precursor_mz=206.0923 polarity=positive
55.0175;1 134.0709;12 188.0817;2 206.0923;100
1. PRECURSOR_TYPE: [M+H]+
2. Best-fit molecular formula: C10H11N3O2
3. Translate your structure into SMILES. Cc1cnc2nn(CCC(=O)O)cc2c1
4. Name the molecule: 3-(5-methyl-2H-pyrazolo[3,4-b]pyridin-2-yl)propanoic acid
5. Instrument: Orbitrap ID-X
6. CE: 20% (normalized)
